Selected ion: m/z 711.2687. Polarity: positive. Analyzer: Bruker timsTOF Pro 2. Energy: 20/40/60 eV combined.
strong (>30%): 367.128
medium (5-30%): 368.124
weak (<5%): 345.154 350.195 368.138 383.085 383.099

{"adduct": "[2M+Na]+", "neutral_mass": "344.1386", "formula": "C19H16N6O"}
